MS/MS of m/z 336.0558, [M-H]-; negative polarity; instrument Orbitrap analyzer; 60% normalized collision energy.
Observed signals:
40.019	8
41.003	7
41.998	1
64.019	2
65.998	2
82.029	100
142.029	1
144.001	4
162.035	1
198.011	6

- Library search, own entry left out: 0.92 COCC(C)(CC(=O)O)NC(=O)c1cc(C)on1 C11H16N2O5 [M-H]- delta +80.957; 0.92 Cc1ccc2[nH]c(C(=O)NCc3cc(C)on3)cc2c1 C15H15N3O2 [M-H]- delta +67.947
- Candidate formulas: C15H13ClFN3O3 (+0.4 ppm), C8H13ClFN9OS (-1.7 ppm), C11H12ClN9S (+1.7 ppm), C9H13F5N3O3P (+4.8 ppm); 45 CHNOPSFCl formulas within 5 ppm
- Formula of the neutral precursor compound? C15H13ClFN3O3
- PRECURSOR_FORMULA: C15H12ClFN3O3-
- Top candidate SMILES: Cc1cc(C(=O)N2CC(C(=O)Nc3ccc(F)c(Cl)c3)C2)no1
